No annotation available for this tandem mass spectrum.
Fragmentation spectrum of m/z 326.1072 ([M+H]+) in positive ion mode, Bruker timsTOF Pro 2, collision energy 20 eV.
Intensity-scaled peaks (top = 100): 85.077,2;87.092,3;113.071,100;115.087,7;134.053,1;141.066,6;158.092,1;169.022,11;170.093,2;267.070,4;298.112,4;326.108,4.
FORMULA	C15H17ClFN3O2
SMILES	CN1CCN(C(=O)NC2CC2c2ccc(Cl)c(F)c2)CC1=O
